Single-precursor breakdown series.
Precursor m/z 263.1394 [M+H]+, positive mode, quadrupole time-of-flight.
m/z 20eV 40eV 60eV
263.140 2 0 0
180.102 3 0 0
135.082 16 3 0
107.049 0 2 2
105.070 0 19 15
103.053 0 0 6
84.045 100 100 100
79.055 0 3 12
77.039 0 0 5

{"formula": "C14H18N2O3", "smiles": "Cc1cccc(C)c1OCC(=O)NC1CNC(=O)C1"}
